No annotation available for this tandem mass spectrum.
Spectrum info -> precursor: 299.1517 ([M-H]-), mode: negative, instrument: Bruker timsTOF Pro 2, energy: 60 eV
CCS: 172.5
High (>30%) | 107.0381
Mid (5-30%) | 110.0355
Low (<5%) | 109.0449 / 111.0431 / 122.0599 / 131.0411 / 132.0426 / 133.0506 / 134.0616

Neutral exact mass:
300.1586
Precursor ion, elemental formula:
C16H19N4O2-
Major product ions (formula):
110.0355 C4H4N3O-
m/z 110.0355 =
C4H4N3O-
To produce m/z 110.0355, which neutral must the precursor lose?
C12H15NO
Empirical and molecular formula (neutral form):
C16H20N4O2
Rings/DBs:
9
Substructure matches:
amide, methoxy, aniline nitrogen, benzene ring, piperidine, pyrazole
Which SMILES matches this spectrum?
COc1cccc(NC2CCN(C(=O)c3cc[nH]n3)CC2)c1
